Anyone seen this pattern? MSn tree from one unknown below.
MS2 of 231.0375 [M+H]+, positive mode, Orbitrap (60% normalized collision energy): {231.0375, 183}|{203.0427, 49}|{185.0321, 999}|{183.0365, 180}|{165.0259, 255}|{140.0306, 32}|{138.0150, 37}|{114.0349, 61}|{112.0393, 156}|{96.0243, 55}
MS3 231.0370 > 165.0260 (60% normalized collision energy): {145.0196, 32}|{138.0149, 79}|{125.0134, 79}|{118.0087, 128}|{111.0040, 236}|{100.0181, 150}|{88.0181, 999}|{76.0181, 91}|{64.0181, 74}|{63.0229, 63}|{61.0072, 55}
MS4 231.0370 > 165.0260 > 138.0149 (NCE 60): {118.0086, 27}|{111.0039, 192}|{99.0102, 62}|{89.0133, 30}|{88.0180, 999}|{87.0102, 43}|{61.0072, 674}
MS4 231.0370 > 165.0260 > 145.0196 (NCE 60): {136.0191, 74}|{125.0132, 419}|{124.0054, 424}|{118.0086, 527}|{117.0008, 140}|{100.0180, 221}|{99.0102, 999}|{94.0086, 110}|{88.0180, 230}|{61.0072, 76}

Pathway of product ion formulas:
C9H6F3N2O2+ -(CH3FO2)-> C8H3F2N2+ -(CHN)-> C7H2F2N+
C9H6F3N2O2+ -(CH3FO2)-> C8H3F2N2+ -(FH)-> C8H2FN2+
formula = C9H5F3N2O2
smiles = O=C(O)c1cccn2cc(C(F)(F)F)nc12
